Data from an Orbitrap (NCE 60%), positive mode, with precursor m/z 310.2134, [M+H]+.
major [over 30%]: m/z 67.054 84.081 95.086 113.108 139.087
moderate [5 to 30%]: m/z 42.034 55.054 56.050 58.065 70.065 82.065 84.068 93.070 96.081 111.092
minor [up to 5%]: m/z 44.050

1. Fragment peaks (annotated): 139.087 C7H11N2O+; 113.108 C6H13N2+; 95.086 C7H11+; 84.081 C5H10N+; 67.054 C5H7+
2. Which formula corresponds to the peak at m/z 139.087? C7H11N2O+
3. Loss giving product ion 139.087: C9H17NO2
4. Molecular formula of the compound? C16H27N3O3
5. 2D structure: COC1(CNC(=O)N2CCN(C3CC3)C(=O)C2)CCCCC1
